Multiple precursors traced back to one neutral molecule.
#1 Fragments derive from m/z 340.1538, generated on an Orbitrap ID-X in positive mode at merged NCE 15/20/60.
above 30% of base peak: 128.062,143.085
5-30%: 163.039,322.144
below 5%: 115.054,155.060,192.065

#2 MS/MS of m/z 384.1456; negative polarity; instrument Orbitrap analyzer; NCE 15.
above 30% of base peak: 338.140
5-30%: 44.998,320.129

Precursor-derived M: 339.1465 from 340.1538 as [M+H]+; 339.1474 from 384.1456 as [M+HCOO]-.
Q: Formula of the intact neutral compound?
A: C20H21NO4
Q: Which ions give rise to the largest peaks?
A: from the [M+H]+ precursor, 322.144 C20H20NO3+; 163.039 C9H7O3+; 143.085 C11H11+; 128.062 C10H8+; 115.054 C9H7+
Q: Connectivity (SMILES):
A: COC(=O)c1ccc(C(=O)NCC2(O)CCc3ccccc3C2)cc1
